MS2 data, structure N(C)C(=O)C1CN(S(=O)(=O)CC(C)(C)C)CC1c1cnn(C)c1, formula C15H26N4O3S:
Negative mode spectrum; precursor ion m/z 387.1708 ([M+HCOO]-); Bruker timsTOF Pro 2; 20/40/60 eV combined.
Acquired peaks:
m/z 79.0433 <4%>(C5H5N-)  94.0662 <16%>(C6H8N-)  121.0753 <7%>(C7H9N2-)  178.0985 <35%>(C9H12N3O-)  341.1659 <100%>(C15H25N4O3S-)  387.1664 <3%>.
CCS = 188.3
